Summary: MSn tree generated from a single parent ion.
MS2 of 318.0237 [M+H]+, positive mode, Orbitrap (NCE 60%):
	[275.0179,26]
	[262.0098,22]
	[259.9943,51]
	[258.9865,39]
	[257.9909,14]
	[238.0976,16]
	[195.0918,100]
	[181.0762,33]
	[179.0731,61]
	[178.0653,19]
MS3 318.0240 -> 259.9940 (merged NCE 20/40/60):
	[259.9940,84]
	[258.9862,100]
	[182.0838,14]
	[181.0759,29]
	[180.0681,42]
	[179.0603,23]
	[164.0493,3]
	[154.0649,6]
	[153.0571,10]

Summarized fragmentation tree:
C14H13BrN3O+ -(C2H4NO)-> C12H9BrN2+
Formula: C14H12BrN3O
Smiles: c12cc(-c3cc(Br)cnc3N)ccc1C(=O)NCC2
